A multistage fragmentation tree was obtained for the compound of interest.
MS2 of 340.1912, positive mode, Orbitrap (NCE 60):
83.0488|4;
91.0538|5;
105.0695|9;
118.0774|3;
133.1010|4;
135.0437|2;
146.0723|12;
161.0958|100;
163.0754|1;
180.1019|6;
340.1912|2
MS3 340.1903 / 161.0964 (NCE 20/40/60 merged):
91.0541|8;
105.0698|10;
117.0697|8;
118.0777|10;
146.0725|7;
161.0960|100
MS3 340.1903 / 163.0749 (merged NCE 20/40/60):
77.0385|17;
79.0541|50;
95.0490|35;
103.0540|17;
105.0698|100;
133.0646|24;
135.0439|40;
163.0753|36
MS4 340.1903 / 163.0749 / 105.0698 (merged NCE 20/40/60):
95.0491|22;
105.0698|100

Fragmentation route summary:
C21H26NO3+, minus C10H13NO2 gives C11H13O+
C21H26NO3+, minus C11H15NO gives C10H11O2+, minus C2H2O2 gives C8H9+
Q: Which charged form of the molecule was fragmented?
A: [M+H]+
Q: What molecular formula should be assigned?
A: C21H25NO3
Q: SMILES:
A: CCCc1cc2c(cc1NC(=O)c1ccc(C(C)(C)C)cc1)OCO2
